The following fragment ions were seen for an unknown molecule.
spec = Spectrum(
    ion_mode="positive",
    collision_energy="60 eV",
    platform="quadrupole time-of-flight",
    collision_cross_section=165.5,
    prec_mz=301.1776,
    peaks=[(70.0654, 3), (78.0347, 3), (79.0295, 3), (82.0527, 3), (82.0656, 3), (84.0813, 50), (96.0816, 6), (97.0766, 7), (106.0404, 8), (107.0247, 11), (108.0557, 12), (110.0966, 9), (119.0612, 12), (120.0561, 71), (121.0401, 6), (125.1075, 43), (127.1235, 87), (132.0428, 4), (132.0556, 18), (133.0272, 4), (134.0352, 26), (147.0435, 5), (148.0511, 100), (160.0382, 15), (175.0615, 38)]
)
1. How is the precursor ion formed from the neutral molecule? [M+H]+
2. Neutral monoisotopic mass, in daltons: 300.1699
3. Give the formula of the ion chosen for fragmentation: C15H21N6O+
4. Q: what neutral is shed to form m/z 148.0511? C8H15N3
5. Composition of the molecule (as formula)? C15H20N6O
6. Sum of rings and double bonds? 9
7. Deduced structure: Cn1cc(-c2n[nH]cc2C(=O)N2CCN3CCCC3C2)cn1
